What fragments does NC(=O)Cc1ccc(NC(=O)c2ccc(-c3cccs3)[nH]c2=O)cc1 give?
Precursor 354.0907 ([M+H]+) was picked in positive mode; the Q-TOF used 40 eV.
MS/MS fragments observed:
336.081 3 C18H14N3O2S+
291.058 3 C17H11N2OS+
206.010 7
204.012 100 C10H6NO2S+
176.017 3 C9H6NOS+
148.022 5 C8H6NS+
136.040 3
121.011 7
120.009 3 C6H2NO2+
CCS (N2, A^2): 181.1
